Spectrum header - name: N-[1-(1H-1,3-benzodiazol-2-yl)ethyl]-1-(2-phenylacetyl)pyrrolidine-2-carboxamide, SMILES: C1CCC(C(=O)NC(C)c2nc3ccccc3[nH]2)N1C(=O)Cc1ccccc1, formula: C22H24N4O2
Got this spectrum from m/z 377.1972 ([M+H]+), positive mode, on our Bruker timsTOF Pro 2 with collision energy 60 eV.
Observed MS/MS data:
strong (>30%): 70.0654 145.0765
medium (5-30%): 91.0544 92.0498 119.0611
weak (<5%): 65.0390
CCS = 186.4
